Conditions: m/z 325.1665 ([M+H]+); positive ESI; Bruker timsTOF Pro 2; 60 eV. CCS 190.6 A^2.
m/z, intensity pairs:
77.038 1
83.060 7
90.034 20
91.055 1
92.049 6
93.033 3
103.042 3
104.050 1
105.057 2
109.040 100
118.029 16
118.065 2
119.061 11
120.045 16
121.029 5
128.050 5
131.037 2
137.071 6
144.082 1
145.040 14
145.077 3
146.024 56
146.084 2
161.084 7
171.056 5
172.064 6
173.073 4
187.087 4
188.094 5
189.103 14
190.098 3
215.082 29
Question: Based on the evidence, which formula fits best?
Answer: C18H20N4O2
Question: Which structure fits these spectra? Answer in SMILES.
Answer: N(C(=O)c1cc(C)nn1CC)c1ccc(-c2nc(C)c(C)o2)cc1
Question: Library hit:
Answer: N-[4-(4,5-dimethyl-1,3-oxazol-2-yl)phenyl]-1-ethyl-3-methyl-1H-pyrazole-5-carboxamide
